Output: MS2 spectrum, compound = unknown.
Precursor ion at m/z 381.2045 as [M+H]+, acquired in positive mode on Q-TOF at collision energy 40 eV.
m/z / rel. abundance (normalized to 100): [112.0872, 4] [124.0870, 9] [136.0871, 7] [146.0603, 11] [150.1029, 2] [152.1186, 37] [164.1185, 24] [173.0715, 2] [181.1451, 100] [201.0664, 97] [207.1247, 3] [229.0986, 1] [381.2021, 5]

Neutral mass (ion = [M+H]+): 381.2045 - 1.0073 = 380.1972 Da.
Mass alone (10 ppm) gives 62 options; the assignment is C20H24N6O2, error +3.0 ppm, RDBE 12.
Can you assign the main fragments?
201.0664 C11H9N2O2+, loss of C9H16N4
181.1451 C9H17N4+, loss of C11H8N2O2
164.1185 C9H14N3+, loss of C11H11N3O2
152.1186 C8H14N3+, loss of C12H11N3O2
124.0870 C6H10N3+, loss of C14H15N3O2
The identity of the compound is CCn1cnnc1C1CCCN(C(=O)c2cc(-c3ccc(OC)cc3)n[nH]2)C1, formula C20H24N6O2.
